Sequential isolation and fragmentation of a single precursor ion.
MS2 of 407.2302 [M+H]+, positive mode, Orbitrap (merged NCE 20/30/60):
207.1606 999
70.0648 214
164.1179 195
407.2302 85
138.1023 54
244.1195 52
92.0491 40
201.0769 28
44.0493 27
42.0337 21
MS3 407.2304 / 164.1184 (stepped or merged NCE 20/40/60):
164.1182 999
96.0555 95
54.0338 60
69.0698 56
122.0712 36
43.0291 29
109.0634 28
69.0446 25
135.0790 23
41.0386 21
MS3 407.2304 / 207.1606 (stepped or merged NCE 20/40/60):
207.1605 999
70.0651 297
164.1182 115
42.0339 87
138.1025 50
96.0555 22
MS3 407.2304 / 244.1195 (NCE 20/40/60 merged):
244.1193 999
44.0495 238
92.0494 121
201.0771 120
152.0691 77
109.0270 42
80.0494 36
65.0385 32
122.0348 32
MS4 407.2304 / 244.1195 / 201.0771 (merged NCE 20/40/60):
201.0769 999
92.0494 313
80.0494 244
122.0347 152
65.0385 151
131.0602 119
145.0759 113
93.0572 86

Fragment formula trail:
C21H27N8O+, minus C12H13N5O gives C9H14N3+
C21H27N8O+, minus C10H8N4O gives C11H19N4+
C21H27N8O+, minus C9H13N3 gives C12H14N5O+, minus C2H5N gives C10H9N4O+
FORMULA: C21H26N8O
SMILES: CC1c2nnc(C3CCCC3)n2CCN1C(=O)Nc1ccn(Cc2ccncc2)n1
